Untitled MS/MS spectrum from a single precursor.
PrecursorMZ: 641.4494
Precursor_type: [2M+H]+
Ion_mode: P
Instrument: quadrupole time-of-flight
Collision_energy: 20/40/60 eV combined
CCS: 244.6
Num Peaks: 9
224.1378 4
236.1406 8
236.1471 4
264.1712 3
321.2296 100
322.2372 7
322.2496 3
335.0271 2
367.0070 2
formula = C17H28N4O2
smiles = CC1Cc2c(C(=O)N3CCCN(C(C)C)CC3)n[nH]c2C(C)O1
